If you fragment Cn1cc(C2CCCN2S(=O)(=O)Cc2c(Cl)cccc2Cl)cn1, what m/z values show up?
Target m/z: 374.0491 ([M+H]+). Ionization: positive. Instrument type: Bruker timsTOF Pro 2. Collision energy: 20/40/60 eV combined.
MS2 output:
# S >30%
374.050 [C15H18Cl2N3O2S+], 228.035, 158.977 [C7H5Cl2+], 108.056 [C5H6N3+]
# M 5-30%
150.103 [C8H12N3+], 136.088 [C7H10N3+], 123.080, 122.072 [C6H8N3+], 109.077 [C6H9N2+], 95.061 [C5H7N2+]
# W <5%
107.061 [C6H7N2+], 106.053 [C6H6N2+], 93.046 [C5H5N2+], 81.046 [C4H5N2+], 68.051 [C4H6N+]
